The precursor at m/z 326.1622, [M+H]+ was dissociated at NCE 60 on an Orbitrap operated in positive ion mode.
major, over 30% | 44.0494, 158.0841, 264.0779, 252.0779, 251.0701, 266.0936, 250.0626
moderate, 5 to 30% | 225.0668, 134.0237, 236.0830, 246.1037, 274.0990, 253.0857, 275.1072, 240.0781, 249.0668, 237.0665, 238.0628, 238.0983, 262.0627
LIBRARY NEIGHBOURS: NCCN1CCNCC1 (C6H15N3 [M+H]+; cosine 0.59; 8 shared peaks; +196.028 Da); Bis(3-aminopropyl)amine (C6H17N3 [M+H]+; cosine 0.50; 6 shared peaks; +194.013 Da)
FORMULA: C17H19N5O2
FRAGMENTS: 264.0779 C15H10N3O2+; 252.0779 C14H10N3O2+; 251.0701 C14H9N3O2+; 158.0841 C10H10N2+; 44.0494 C2H6N+
SMILES: NCCNc1ccc(NCCN)c2c1C(=O)c1ccncc1C2=O
NAME: Pixantrone
